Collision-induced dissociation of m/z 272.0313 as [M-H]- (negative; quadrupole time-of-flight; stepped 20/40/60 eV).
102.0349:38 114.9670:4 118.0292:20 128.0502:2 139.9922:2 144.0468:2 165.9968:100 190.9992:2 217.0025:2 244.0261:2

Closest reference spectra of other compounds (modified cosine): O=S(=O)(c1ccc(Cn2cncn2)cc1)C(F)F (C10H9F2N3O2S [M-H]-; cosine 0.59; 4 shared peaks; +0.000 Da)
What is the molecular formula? C10H9F2N3O2S
Please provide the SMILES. C(F)(F)S(=O)(=O)c1ccc(Cn2ccnn2)cc1
